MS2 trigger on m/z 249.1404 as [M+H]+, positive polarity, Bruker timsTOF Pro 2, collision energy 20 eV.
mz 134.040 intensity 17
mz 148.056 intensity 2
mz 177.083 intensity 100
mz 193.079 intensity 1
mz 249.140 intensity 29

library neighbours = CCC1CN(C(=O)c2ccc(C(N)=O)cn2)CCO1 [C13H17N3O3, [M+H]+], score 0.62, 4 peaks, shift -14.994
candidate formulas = C14H17FN2O (+2.5 ppm), C13H22ClFO (-4.8 ppm), C14H20N2S (-6.4 ppm), C17H16N2 (+7.2 ppm); 10 CHNOPSFCl formulas within 10 ppm
formula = C14H17FN2O
fragments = 177.083 C10H10FN2+, 134.040 C8H5FN+
smiles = c1(C#N)ccc(F)c(CN2CCOCC2(C)C)c1
